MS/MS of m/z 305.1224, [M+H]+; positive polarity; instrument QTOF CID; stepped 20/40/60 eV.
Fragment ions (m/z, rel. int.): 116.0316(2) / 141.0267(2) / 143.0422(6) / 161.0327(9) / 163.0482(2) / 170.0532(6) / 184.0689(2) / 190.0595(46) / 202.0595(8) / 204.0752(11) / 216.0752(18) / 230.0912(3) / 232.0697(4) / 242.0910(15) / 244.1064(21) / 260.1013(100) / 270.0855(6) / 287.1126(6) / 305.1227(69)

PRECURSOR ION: C12H16F3N4O2+
FORMULA: C12H15F3N4O2
RDBE: 6
SMILES: Cc1cc(C(F)(F)F)nc(N2CCCC(O)(C(N)=O)C2)n1
